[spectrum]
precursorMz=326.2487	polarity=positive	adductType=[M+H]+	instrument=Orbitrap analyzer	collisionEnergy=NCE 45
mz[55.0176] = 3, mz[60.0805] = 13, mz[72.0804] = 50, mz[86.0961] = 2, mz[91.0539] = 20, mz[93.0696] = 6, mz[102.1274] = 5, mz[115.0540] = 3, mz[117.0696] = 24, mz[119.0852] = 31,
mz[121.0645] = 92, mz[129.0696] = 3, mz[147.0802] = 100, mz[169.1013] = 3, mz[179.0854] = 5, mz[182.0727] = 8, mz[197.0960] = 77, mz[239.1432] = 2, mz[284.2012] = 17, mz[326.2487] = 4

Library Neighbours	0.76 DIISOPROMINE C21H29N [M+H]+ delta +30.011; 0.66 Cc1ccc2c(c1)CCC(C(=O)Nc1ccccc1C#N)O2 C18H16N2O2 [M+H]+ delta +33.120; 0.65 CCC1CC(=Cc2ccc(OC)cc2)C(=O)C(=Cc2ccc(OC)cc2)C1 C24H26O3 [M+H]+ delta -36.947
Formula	C22H31NO
Precursor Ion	C22H32NO+
Fragments	197.0960 C14H13O+; 147.0802 C10H11O+; 121.0645 C8H9O+; 119.0852 C9H11+; 72.0804 C4H10N+
Diagnostic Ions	91.0539 = benzyl/tropylium
Class	Diphenylmethanes
Smiles	Cc1ccc(O)c(C(CCN(C(C)C)C(C)C)c2ccccc2)c1
Name	tolterodine
